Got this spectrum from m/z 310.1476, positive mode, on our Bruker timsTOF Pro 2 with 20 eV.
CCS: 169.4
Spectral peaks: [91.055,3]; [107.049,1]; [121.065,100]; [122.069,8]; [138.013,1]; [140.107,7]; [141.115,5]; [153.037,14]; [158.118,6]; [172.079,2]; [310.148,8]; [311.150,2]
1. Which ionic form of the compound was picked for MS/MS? [M+H]+
2. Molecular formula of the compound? C16H23NO3S
3. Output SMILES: c1(CS(=O)C(C)C(=O)NC2CCCC2)cccc(OC)c1
